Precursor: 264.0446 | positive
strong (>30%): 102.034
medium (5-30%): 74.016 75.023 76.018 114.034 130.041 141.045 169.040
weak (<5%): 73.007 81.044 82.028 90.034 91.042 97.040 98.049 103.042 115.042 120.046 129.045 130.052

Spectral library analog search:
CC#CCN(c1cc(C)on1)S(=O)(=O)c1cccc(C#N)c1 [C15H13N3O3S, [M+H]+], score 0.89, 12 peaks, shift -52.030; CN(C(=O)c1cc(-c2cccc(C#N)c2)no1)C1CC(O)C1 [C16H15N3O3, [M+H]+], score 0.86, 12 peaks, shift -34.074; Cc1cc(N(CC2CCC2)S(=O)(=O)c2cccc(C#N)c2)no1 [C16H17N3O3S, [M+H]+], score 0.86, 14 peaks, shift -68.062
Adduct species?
[M+H]+
Molecule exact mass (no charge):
263.0365
Neutral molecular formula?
C11H9N3O3S
Which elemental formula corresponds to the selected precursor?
C11H10N3O3S+
What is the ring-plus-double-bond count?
9
Suggested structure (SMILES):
Cc1cc(NS(=O)(=O)c2cccc(C#N)c2)no1
Identified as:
3-cyano-N-(5-methyl-1,2-oxazol-3-yl)benzene-1-sulfonamide
Instrument:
Bruker timsTOF Pro 2
Energy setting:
60 eV
CCS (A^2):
159.9
